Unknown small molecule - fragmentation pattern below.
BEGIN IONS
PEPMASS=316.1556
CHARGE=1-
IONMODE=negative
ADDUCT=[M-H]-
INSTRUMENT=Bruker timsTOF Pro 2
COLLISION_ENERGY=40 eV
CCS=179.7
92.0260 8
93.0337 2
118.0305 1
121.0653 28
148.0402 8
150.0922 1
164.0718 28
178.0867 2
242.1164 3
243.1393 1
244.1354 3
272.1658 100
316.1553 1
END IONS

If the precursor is [M-H]-, then M = 316.1556 + 1.0073 = 317.1629 Da.
A 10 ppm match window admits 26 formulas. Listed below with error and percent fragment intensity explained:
C18H23NO4 +0.5 ppm, 100%
C11H23N7O2S -1.6 ppm, 98%
C12H24N5O3P +3.8 ppm, 100%
C11H20FN7O3 +5.4 ppm, 100%
C14H19N7O2 +9.0 ppm, 100%
Coverage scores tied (C18H23NO4, C14H19N7O2); formula set to C18H23NO4 (+0.5 ppm, RDBE 8).
Interpretation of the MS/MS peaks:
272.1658 C17H22NO2-, loss of carbon dioxide (CO2)
242.1164 C15H16NO2-, loss of C3H6O2
164.0718 C9H10NO2-, loss of C9H12O2
148.0402 C8H6NO2-, loss of C10H16O2
121.0653 C8H9O-, loss of C10H13NO3
92.0260 C6H4O-, loss of C12H18NO3
Bond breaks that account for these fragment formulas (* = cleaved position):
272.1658 *C12CCCCC1CN(C(=O)c1cccc(OCC)c1)C2
242.1164 *Oc1cccc(C(=O)N2CC3CCCCC3(*)C2)c1
164.0718 *N(*)C(=O)c1cccc(OCC)c1
121.0653 *c1cccc(OCC)c1
Identified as O=C(O)C12CCCCC1CN(C(=O)c1cccc(OCC)c1)C2 (molecular formula C18H23NO4).
